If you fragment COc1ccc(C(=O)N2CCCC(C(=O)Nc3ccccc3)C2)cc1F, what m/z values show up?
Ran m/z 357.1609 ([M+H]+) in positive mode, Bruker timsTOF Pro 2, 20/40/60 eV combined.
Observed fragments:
pico 77.0388 intens. 70 "C6H5+"
pico 95.0297 intens. 100 "C6H4F+"
pico 97.0453 intens. 25 "C6H6F+"
pico 110.0169 intens. 47 "C6H3FO+"
pico 125.0405 intens. 123 "C7H6FO+"
pico 144.0816 intens. 23
pico 153.0354 intens. 1000 "C8H6FO2+"
pico 187.1234 intens. 21 "C12H15N2+"
pico 236.1091 intens. 20 "C13H15FNO2+"
pico 264.1037 intens. 71 "C14H15FNO3+"
pico 357.1619 intens. 138 "C20H22FN2O3+"
Ion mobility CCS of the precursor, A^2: 188.6
